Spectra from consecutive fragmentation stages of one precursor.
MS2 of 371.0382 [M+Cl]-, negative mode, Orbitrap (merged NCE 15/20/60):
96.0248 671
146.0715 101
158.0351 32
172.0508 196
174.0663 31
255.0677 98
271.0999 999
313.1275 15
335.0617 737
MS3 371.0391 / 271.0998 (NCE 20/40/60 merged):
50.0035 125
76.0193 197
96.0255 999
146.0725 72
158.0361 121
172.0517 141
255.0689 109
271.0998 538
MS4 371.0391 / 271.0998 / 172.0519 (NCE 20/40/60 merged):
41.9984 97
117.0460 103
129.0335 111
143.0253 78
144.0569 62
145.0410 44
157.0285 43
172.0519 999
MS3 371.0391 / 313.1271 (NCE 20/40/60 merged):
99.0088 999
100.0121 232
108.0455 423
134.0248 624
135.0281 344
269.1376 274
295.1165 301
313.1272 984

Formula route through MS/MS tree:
C14H13ClFN4O3S-, minus ClHO2S gives C14H12FN4O-
{"formula": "C14H13FN4O3S", "smiles": "CN1c2ccc(NC(=O)c3cncc(F)c3)cc2N(C)S1(=O)=O"}
